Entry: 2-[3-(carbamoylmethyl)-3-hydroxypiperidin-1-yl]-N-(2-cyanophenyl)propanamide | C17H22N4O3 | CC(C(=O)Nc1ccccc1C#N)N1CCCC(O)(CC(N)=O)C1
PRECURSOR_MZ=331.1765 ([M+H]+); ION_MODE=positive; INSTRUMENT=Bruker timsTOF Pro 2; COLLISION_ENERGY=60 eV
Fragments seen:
MZ, norm. int., Ion
77.0387, 7.0, C6H5+
79.0541, 18.2, C6H7+
80.0493, 11.0, C5H6N+
81.0572, 10.6, C5H7N+
81.0699, 19.5, C6H9+
82.0650, 8.1, C5H8N+
94.0652, 19.6, C6H8N+
96.0809, 100.0, C6H10N+
108.0812, 15.1, C7H10N+
122.0967, 29.9, C8H12N+
123.1045, 18.0, C8H13N+
124.0761, 24.0, C7H10NO+
126.0918, 24.0, C7H12NO+
145.0767, 14.9, C9H9N2+
150.0919, 12.5, C9H12NO+
167.1181, 10.7, C9H15N2O+
